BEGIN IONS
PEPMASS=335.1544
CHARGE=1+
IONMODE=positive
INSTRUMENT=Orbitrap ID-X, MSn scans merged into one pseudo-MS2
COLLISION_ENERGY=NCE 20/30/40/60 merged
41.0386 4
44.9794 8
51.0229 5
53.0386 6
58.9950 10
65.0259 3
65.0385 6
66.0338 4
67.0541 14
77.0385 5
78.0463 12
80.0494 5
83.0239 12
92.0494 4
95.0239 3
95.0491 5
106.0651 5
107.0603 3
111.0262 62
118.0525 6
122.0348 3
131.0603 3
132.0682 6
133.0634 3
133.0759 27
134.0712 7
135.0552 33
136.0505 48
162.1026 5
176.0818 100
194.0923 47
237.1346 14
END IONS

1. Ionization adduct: [M+H]+
2. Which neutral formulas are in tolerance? C13H23FN4O3S (-1.1 ppm), C16H22N4O2S (+2.3 ppm), C15H27ClN2O2S (-3.2 ppm); 25 CHNOPSFCl formulas within 5 ppm
3. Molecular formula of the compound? C16H22N4O2S
4. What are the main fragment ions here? 176.0818 C9H10N3O+, 136.0505 C6H6N3O+, 111.0262 C6H7S+
5. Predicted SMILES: Cc1ccc(CN(C)C(=O)Nc2cc(C3CCCO3)nn2C)s1
